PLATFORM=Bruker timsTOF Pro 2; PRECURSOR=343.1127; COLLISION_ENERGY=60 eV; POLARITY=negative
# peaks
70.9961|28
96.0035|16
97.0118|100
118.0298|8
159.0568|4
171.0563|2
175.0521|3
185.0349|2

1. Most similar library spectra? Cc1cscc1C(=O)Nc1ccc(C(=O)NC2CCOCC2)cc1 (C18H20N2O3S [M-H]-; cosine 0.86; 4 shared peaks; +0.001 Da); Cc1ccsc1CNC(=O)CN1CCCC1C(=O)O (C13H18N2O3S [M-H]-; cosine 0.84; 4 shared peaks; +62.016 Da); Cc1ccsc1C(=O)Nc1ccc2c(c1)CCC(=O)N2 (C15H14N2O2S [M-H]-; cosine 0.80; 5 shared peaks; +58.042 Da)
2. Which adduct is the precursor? [M-H]-
3. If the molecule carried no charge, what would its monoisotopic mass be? 344.1195
4. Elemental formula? C18H20N2O3S
5. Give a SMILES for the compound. Cc1ccsc1C(=O)Nc1cccc(C(=O)N2CCCC(O)C2)c1
